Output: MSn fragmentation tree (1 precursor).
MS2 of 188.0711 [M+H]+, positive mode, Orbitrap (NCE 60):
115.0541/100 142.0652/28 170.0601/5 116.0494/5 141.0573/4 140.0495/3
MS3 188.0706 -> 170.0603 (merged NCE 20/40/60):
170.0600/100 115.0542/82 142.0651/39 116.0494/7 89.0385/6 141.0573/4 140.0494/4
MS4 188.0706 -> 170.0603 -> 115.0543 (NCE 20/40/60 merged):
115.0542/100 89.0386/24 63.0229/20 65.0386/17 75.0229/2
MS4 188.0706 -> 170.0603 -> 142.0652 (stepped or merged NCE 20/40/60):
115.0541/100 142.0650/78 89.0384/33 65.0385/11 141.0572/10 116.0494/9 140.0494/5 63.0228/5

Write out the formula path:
C11H10NO2+ -(H2O)-> C11H8NO+ -(C2HNO)-> C9H7+
C11H10NO2+ -(H2O)-> C11H8NO+ -(CO)-> C10H8N+
Molecular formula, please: C11H9NO2
Canonical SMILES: Cc1ccc2cccc(C(=O)O)c2n1
